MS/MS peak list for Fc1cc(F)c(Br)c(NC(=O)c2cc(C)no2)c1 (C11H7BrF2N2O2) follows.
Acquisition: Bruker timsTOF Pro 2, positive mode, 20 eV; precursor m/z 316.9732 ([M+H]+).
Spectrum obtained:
**+++ (over 30%)** 316.9734,233.9363
**++ (5 to 30%)** 84.0449,205.9416,275.9463
**+ (up to 5%)** 288.9788,82.0291,155.0184,217.9414,210.0599,110.0238
Collision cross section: 162.4
